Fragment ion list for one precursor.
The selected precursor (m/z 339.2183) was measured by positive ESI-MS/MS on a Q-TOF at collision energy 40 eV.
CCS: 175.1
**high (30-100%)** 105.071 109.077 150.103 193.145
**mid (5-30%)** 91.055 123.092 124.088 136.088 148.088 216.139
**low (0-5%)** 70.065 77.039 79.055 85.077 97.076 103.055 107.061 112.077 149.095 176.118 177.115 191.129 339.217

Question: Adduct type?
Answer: [M+H]+
Question: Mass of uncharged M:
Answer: 338.2107
Question: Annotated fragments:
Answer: 193.145 C10H17N4+; 150.103 C8H12N3+; 136.088 C7H10N3+; 109.077 C6H9N2+; 105.071 C8H9+
Question: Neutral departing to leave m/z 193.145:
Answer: C10H10O
Question: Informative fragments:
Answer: 91.055 = benzyl/tropylium
Question: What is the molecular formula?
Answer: C20H26N4O
Question: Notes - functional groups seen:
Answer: amide; benzene ring; piperazine
Question: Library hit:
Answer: 1-[4-(3,6-dimethylpyrazin-2-yl)piperazin-1-yl]-3-phenylbutan-1-one
Question: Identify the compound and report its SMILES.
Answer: c1nc(C)c(N2CCN(C(=O)CC(C)c3ccccc3)CC2)nc1C
